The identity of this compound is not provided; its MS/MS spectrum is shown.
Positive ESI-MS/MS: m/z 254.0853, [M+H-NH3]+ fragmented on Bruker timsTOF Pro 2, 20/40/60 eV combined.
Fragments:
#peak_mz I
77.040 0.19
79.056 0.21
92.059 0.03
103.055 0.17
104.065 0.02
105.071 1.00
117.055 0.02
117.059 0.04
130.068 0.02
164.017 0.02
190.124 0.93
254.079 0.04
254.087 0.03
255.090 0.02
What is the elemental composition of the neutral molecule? C12H18N2O3S. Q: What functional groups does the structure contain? primary amine, sulfonamide, benzene ring, morpholine. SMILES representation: NCc1ccccc1CS(=O)(=O)N1CCOCC1.
